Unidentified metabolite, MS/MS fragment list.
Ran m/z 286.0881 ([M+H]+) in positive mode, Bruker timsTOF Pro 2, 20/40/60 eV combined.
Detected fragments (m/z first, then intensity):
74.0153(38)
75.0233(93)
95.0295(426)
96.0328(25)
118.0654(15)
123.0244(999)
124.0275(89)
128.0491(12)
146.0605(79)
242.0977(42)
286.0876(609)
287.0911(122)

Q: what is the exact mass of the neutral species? 285.0801
Composition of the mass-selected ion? C16H13FNO3+
Interpreted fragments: 242.0977 C15H13FNO+, 146.0605 C9H8NO+, 123.0244 C7H4FO+, 95.0295 C6H4F+, 75.0233 C6H3+, 74.0153 C6H2+
Looking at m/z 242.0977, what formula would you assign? C15H13FNO+
Losses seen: CO2 (carbon dioxide) to 242.0977
What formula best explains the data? C16H12FNO3
How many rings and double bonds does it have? 11
Structural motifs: carboxylic acid; amide; benzene ring; aryl fluoride
In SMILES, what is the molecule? O=C(O)c1ccc2c(c1)CCN2C(=O)c1ccccc1F
